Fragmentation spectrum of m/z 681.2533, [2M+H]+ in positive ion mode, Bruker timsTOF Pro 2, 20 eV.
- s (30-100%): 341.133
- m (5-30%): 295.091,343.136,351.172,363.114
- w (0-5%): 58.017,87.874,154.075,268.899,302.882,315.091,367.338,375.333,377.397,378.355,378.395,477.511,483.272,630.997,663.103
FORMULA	C16H18F2N2O4
GROUPS	ester, amide, benzene ring, pyrrolidine, aryl fluoride
SMILES	C1CN(C(C)=O)CC1C(=O)Nc1cc(F)c(F)cc1C(=O)OCC
